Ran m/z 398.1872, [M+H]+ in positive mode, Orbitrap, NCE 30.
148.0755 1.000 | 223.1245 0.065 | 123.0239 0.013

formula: C22H24FN3O3
fragments: 223.1245 C12H16FN2O+; 148.0755 C9H10NO+
groups: amide, secondary amine, benzene ring, piperidine, aryl fluoride
smiles: O=C(NC1CCN(C(=O)C2NCCOc3ccccc32)CC1)c1ccc(F)cc1
